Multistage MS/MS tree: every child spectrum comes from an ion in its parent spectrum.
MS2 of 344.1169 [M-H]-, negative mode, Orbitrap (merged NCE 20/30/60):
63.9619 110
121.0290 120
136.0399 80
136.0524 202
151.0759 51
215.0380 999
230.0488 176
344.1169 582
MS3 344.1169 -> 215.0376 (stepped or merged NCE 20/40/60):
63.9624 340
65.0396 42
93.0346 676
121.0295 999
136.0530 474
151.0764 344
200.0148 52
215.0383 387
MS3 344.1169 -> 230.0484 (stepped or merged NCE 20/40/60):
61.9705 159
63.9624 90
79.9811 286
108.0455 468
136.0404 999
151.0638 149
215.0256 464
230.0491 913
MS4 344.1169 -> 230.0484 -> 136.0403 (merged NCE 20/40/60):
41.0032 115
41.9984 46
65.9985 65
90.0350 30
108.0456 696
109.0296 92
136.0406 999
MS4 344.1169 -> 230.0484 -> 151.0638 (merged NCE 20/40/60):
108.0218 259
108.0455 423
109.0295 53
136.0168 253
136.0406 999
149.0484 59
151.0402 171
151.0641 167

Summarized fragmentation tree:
C15H22NO6S- -(C6H11NO2)-> C9H11O4S-
C15H22NO6S- -(C6H10O2)-> C9H12NO4S-
{"formula": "C15H23NO6S", "smiles": "COc1cc(C)c(S(=O)(=O)NC(C(=O)O)C(C)(C)C)cc1OC", "name": "(2S)-2-(4,5-dimethoxy-2-methylbenzenesulfonamido)-3,3-dimethylbutanoic acid"}
